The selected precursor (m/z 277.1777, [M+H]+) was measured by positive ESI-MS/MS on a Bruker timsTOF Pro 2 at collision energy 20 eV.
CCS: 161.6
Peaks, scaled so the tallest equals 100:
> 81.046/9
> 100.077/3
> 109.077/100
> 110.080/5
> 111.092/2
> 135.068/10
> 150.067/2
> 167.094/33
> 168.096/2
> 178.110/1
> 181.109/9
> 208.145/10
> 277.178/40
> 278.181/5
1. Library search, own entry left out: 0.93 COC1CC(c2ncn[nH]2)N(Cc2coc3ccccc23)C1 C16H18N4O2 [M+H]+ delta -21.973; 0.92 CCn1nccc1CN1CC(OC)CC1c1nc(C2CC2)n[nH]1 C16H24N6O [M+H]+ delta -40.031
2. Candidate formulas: C13H20N6O (+2.0 ppm), C11H25N4O2P (-3.9 ppm), C12H24N2O5 (+6.9 ppm); 12 CHNOPSFCl formulas within 10 ppm
3. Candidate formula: C13H20N6O
4. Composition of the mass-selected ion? C13H21N6O+
5. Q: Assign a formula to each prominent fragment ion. 208.145 C11H18N3O+, 167.094 C7H11N4O+, 135.068 C6H7N4+, 109.077 C6H9N2+, 81.046 C4H5N2+
6. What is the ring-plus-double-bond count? 7
7. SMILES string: CCn1nccc1CN1CC(OC)CC1c1ncn[nH]1
